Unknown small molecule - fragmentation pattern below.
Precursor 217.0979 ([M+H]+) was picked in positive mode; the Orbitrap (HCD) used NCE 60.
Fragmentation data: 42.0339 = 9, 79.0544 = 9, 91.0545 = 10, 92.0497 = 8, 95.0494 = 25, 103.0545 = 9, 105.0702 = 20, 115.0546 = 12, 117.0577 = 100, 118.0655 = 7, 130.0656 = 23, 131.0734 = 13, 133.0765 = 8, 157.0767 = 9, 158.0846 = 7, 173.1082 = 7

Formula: C12H12N2O2
Smiles: Cc1nn(-c2ccccc2)c(C)c1C(=O)O
